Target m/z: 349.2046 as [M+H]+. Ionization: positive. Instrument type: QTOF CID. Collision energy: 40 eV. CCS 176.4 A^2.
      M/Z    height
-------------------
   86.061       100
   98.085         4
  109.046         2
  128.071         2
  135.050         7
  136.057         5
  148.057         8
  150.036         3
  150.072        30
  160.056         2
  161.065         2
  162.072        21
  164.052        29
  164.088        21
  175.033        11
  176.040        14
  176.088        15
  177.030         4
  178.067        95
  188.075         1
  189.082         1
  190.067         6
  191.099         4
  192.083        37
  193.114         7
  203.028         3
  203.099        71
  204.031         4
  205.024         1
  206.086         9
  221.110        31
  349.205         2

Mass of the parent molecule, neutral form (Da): 348.1962. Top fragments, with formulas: 221.110 C12H14FN2O+; 203.099 C12H12FN2+; 192.083 C11H11FNO+; 178.067 C10H9FNO+; 86.061 C4H8NO+. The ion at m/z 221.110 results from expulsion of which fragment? C6H12N2O. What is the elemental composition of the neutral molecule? C18H25FN4O2. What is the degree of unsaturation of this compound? 8. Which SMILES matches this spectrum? CN1CCN(c2ccc(F)cc2C(=O)N2CCCC(C(N)=O)C2)CC1. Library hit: 1-[5-fluoro-2-(4-methylpiperazin-1-yl)benzoyl]piperidine-3-carboxamide.
